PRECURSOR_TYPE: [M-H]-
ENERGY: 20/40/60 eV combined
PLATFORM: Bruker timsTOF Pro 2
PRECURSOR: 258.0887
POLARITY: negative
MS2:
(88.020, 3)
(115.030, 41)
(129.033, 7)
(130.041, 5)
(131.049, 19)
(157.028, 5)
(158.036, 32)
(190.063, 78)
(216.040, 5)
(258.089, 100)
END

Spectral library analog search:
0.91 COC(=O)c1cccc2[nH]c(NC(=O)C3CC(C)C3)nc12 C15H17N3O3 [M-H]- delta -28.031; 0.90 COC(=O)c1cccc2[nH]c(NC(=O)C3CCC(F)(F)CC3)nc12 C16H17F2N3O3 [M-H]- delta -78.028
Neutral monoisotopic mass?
259.0957
Possible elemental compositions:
C13H13N3O3 (+1.1 ppm), C10H14FN3O4 (-3.3 ppm), C12H18ClNO3 (-6.0 ppm), C8H13F4N3O2 (+6.1 ppm), C6H18FN5OS2 (+8.9 ppm); 21 CHNOPSFCl formulas within 10 ppm
From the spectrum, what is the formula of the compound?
C13H13N3O3
Which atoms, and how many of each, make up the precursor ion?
C13H12N3O3-
Sum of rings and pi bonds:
9
Structure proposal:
c12nc(NC(=O)C3CC3)[nH]c1cccc2C(=O)OC
